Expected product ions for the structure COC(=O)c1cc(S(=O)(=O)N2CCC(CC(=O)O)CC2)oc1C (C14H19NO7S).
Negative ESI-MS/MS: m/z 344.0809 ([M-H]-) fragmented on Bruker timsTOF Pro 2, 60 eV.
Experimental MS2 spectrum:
142.087	100
77.966	89
139.040	60
124.077	28
65.003	27
218.015	4
81.035	3
63.963	3
138.037	2
CCS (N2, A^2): 174.2
